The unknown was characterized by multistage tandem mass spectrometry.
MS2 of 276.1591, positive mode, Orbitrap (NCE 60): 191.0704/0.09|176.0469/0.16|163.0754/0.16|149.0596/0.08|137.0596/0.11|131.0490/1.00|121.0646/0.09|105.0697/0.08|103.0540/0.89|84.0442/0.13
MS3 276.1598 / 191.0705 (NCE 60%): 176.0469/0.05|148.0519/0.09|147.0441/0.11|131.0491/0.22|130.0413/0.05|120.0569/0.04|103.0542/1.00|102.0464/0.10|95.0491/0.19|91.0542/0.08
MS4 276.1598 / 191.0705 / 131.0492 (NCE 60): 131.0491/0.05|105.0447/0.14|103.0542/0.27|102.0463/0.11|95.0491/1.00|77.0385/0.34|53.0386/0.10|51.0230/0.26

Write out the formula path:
C16H22NO3+, minus C5H11N gives C11H11O3+, minus C2H4O2 gives C9H7O+
The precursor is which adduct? [M+H]+
Elemental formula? C16H21NO3
Any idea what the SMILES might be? COc1ccc(C2CNC(=O)C2)cc1OC1CCCC1
Which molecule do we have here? Rolipram
